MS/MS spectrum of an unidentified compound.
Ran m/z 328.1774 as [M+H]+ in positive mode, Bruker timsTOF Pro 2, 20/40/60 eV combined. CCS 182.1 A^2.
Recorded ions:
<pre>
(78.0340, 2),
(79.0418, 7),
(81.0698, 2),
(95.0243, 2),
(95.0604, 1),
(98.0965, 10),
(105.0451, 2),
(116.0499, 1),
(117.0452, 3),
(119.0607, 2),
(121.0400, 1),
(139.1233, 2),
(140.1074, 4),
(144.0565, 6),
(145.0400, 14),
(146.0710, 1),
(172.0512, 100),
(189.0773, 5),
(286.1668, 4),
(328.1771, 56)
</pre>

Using [M+H]+, the arithmetic 328.1774 - 1.0073 gives 327.1701 Da for M.
Mass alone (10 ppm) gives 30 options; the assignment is C17H21N5O2, error +1.8 ppm, RDBE 10.
Subformula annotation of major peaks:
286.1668 C15H20N5O+, loss of ketene (C2H2O)
189.0773 C9H9N4O+, loss of C8H13NO
172.0512 C9H6N3O+, loss of C8H16N2O
145.0400 C8H5N2O+, loss of C9H17N3O
144.0565 C8H6N3+, loss of C9H16N2O2
98.0965 C6H12N+, loss of C11H10N4O2
79.0418 C5H5N+, loss of C12H17N4O2
Observed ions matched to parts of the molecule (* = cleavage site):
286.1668 *N1CCC(NC(=O)c2cnn(-c3ccncc3)c2)CC1C
189.0773 *NC(=O)c1cnn(-c2ccncc2)c1
172.0512 *C(=O)c1cnn(-c2ccncc2)c1
144.0565 *c1cnn(-c2ccncc2)c1
Which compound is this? N-(1-acetyl-2-methylpiperidin-4-yl)-1-(pyridin-4-yl)-1H-pyrazole-4-carboxamide, C17H21N5O2, SMILES CC(=O)N1CCC(NC(=O)c2cnn(-c3ccncc3)c2)CC1C.
